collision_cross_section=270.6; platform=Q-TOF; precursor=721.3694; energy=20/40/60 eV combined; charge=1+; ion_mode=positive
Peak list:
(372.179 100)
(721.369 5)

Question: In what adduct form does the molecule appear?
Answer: [2M+Na]+
Question: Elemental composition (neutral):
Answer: C19H27NO5
